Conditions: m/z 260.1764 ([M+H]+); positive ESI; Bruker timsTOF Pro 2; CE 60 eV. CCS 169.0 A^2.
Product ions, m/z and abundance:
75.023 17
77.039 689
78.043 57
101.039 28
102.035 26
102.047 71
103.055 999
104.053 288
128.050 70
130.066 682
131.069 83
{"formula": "C15H21N3O", "smiles": "Cc1cc(CNC(C)(C(N)=O)C(C)C)ccc1C#N"}
